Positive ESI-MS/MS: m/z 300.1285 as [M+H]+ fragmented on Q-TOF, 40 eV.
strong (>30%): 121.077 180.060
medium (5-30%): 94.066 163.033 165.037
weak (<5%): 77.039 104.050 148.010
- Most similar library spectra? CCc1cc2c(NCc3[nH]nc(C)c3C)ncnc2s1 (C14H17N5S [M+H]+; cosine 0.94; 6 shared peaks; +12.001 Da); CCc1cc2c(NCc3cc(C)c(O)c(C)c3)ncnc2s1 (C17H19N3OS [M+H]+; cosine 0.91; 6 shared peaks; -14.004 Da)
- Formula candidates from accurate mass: C15H17N5S (+2.5 ppm), C12H15F2N5O2 (+6.2 ppm), C10H23FN3O2PS (-6.8 ppm), C13H27Cl2NS (-9.7 ppm); 30 CHNOPSFCl formulas within 10 ppm
- What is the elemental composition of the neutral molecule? C15H17N5S
- Note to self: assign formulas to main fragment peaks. 180.060 C8H10N3S+, 165.037 C7H7N3S+, 121.077 C7H9N2+
- Can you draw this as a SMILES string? CCc1cc2c(NC3CCCc4cn[nH]c43)ncnc2s1
